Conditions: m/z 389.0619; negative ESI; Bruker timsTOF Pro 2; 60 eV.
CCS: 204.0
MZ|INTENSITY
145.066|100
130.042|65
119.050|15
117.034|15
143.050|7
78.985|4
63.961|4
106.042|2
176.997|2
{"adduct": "[M-H]-", "neutral_mass": "390.0686", "candidate_formulas": "C20H19ClO4S (-0.2 ppm), C11H15N6O8P (+0.7 ppm), C18H15FN2O5S (+1.6 ppm), C8H18F4N4O5S2 (+9.5 ppm); 211 CHNOPSFCl formulas within 10 ppm", "formula": "C18H15FN2O5S", "precursor_ion": "C18H14FN2O5S-", "smiles": "CS(=O)(=O)Cc1c(C(=O)Nc2ccc(F)c(C(N)=O)c2)oc2ccccc12"}
